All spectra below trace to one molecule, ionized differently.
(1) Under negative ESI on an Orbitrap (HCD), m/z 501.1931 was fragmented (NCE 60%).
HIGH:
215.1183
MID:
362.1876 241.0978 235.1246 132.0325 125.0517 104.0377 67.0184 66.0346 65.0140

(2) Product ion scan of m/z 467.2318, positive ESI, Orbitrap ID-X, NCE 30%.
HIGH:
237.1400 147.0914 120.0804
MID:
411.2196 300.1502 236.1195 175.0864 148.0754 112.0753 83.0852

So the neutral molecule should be 466.2237 from 501.1931 as [M+Cl]-, 466.2245 from 467.2318 as [M+H]+.
Anyone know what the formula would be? C23H27FN8O2. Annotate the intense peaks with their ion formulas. from the [M+Cl]- precursor, 215.1183 C13H15N2O-; 125.0517 C6H6FN2-; 67.0184 C4H3O-; 66.0346 C4H4N-. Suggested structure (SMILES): O=C(Nc1ccc(F)c(NC(=O)C2CCCCC2)c1)C1CCN(c2ccc3nnnn3n2)CC1.
